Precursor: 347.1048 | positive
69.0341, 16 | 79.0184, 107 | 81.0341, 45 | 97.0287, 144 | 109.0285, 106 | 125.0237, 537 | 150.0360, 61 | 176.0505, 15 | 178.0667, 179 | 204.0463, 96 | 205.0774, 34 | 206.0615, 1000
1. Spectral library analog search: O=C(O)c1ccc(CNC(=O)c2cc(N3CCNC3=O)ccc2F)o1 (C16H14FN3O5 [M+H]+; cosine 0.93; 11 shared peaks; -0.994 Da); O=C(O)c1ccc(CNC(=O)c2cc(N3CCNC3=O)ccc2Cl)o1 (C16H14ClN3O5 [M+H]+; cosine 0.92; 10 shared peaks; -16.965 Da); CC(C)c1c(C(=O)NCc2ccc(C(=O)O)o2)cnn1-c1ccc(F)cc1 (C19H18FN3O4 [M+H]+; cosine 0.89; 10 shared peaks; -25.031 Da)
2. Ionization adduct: [M+H]+
3. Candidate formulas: C12H18F4N2O3S (+0.3 ppm), C15H20FO6P (-1.8 ppm), C17H15FN2O5 (+3.0 ppm); 94 CHNOPSFCl formulas within 10 ppm
4. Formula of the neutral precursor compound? C17H15FN2O5
5. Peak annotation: 206.0615 C11H9FNO2+, 178.0667 C10H9FNO+, 125.0237 C6H5O3+
6. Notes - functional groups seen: carboxylic acid; amide; lactam; benzene ring; furan; aryl fluoride
7. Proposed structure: O=C(O)c1ccc(CNC(=O)c2cc(N3CCCC3=O)ccc2F)o1
8. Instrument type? Bruker timsTOF Pro 2
9. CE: 40 eV
